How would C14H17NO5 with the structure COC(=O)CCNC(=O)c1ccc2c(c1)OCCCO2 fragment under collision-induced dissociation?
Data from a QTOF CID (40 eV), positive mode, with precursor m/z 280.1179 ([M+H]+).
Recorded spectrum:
93.070|5% 107.013|5% 121.029|9%
121.066|4% 137.024|11% 149.024|28%
149.061|5% 177.055|100%
Collision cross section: 164.3
